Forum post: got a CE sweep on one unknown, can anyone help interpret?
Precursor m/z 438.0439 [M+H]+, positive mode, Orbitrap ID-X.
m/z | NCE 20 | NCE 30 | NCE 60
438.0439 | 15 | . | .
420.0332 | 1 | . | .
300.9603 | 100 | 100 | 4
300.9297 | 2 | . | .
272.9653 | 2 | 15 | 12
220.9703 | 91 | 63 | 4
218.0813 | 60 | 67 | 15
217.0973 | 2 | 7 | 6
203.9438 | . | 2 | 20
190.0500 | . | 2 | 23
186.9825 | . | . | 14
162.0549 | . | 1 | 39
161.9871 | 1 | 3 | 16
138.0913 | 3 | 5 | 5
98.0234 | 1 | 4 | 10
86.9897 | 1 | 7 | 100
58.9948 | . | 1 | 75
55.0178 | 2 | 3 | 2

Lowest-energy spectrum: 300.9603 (C11H7Cl2N2O2S+) on top. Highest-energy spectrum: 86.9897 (C3H3OS+) on top.
{"fragments": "300.9603 C11H7Cl2N2O2S+, 272.9653 C10H7Cl2N2OS+, 220.9703 C7H7Cl2N2S+, 218.0813 C12H12NO3+, 203.9438 C7H4Cl2NS+, 190.0500 C10H8NO3+, 186.9825 C7H5Cl2N2+, 162.0549 C9H8NO2+", "formula": "C19H17Cl2N3O3S", "smiles": "CCOc1ccc(NC(=O)C2CC(=O)N=C(Nc3ccc(Cl)c(Cl)c3)S2)cc1"}
